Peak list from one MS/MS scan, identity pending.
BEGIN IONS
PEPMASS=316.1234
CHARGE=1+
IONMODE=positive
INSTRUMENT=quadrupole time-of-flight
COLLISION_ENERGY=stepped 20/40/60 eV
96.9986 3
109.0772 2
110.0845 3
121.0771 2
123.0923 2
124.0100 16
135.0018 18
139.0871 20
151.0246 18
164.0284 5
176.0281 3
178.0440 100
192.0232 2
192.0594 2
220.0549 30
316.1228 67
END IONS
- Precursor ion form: [M+H]+
- Which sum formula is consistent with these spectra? C15H17N5OS
- Enter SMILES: Cc1n[nH]c(C)c1C1COCCN1c1ncnc2sccc12
